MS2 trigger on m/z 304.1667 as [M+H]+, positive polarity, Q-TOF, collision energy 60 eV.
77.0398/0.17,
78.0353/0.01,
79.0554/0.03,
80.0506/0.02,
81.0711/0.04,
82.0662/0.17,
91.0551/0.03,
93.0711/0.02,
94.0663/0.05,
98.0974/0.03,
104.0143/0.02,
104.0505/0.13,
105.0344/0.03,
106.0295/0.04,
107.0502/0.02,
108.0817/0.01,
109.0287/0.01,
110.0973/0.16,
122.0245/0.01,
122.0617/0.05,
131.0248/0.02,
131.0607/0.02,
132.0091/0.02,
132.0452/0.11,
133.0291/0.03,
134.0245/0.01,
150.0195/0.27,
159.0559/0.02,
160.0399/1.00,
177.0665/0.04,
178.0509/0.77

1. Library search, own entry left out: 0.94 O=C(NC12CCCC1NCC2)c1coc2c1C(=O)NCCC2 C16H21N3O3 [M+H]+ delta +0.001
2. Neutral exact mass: 303.1583
3. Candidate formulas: C11H24F3N3OS (+0.7 ppm), C16H21N3O3 (+3.7 ppm), C14H18FN7 (-4.4 ppm), C13H25ClF3NO (+5.8 ppm), C11H21F4N3O2 (+8.0 ppm); 22 CHNOPSFCl formulas within 10 ppm
4. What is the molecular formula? C16H21N3O3
5. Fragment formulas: 178.0509 C9H8NO3+; 160.0399 C9H6NO2+; 150.0195 C7H4NO3+
6. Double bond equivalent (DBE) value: 8
7. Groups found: amide, lactam, secondary amine, pyrrolidine, furan
8. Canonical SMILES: O=C(NC1CCNC12CCC2)c1coc2c1C(=O)NCCC2
